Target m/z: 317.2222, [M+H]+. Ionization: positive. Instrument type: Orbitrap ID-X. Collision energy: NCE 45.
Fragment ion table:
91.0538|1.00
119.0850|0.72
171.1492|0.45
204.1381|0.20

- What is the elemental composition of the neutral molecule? C19H28N2O2
- Key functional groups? amide; tertiary amine; benzene ring
- Molecular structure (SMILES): CCC(C(=O)N1CCCN(C2CCOC2)CC1)c1ccccc1
